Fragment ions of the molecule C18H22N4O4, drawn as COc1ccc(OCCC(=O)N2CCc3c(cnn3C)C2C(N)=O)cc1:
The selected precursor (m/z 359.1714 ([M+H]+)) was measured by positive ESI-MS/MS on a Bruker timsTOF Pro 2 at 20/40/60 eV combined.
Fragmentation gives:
77.0394 105 C6H5+
92.0262 39 C4H2N3+
107.0497 100 C7H7O+
107.0609 57 C6H7N2+
108.0591 37 C7H8O+
109.0708 249
119.0609 93 C7H7N2+
121.0742 40
134.0716 174 C7H8N3+
135.0555 139 C7H7N2O+
136.0875 999 C7H10N3+
137.0603 270 C8H9O2+
164.0824 807 C8H10N3O+
179.0709 72 C10H11O3+
179.0935 68 C8H11N4O+
181.1088 89 C8H13N4O+
190.0982 142 C10H12N3O+
314.1504 719 C17H20N3O3+
342.1454 321 C18H20N3O4+
359.1719 857 C18H23N4O4+
